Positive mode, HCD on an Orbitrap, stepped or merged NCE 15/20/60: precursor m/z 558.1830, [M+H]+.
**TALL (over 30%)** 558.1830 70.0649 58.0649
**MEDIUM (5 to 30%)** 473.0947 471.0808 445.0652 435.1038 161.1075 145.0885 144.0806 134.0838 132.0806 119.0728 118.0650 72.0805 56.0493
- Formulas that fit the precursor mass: C29H28ClN7OS (-1.3 ppm), C20H33ClF5N3O5S (+1.4 ppm), C24H39ClF2NO3PS2 (-1.5 ppm), C21H35Cl2FN5O5P (+3.7 ppm), C27H29F2N5O2S2 (+4.8 ppm); 273 CHNOPSFCl formulas within 5 ppm
- Formula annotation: C29H28ClN7OS
- To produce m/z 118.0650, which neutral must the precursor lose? C21H21ClN6OS
- Superclass/class: Diazinanes / Piperazines
- Predicted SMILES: CCn1c(=O)c(-c2ccc(-c3cncs3)cc2Cl)cc2cnc(Nc3ccc(N4CCN(C)CC4)cc3)nc21
